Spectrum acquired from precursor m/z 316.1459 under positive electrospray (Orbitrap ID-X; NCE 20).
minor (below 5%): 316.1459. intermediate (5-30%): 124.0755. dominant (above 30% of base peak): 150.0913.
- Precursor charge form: [M+H]+
- Monoisotopic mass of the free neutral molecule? 315.1383
- What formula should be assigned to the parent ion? C17H19FN3O2+
- Which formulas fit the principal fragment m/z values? 150.0913 C9H12NO+, 124.0755 C7H10NO+
- Any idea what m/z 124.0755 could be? C7H10NO+
- Proposed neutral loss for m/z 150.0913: C8H7FN2O
- Which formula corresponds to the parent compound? C17H18FN3O2
- In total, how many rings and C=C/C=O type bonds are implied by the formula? 10
- Functional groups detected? amide; methoxy; aniline nitrogen; benzene ring; aryl fluoride
- Structure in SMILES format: COc1ccccc1NC(C)C(=O)NN=Cc1ccc(F)cc1
